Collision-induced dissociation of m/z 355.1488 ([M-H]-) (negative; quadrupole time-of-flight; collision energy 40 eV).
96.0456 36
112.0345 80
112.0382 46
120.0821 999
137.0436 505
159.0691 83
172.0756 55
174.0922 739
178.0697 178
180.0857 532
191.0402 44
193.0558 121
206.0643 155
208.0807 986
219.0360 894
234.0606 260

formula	C20H24N2O2S
smiles	c1cc(C)c(NC(=O)CN(C)C(=O)c2csc3c2CCCC3)cc1C
